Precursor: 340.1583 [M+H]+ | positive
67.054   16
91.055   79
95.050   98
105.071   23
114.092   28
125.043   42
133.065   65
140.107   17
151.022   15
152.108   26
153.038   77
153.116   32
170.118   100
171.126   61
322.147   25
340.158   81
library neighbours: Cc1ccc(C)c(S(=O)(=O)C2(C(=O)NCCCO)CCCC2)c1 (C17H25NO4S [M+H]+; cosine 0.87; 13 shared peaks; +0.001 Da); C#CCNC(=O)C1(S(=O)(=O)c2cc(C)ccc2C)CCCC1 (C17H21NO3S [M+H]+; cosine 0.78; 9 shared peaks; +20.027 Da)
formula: C17H25NO4S
fragments: 171.126 C9H17NO2+, 170.118 C9H16NO2+, 153.116 C9H15NO+, 153.038 C8H9OS+, 133.065 C9H9O+, 125.043 C7H9S+, 95.050 C6H7O+, 91.055 C7H7+
rdbe: 6
smiles: Cc1ccc(C)c(S(=O)(=O)C2(C(=O)NC(C)CO)CCCC2)c1
name: 1-(2,5-dimethylbenzenesulfonyl)-N-(1-hydroxypropan-2-yl)cyclopentane-1-carboxamide
instrument: Bruker timsTOF Pro 2
collision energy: stepped 20/40/60 eV
ccs: 176.3
